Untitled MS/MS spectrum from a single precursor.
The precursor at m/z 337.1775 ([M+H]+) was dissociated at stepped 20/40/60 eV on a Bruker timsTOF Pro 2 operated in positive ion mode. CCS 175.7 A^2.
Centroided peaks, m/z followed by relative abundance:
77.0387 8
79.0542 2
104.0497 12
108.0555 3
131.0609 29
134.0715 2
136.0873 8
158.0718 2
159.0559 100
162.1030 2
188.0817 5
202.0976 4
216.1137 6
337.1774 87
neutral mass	336.1699
precursor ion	C18H21N6O+
fragments	216.1137 C12H14N3O+, 188.0817 C10H10N3O+, 159.0559 C9H7N2O+, 136.0873 C7H10N3+, 131.0609 C8H7N2+
formula	C18H20N6O
rdbe	12
smiles	Cc1ccn2cc(C(=O)N3CCCN(c4cccnn4)CC3)nc2c1
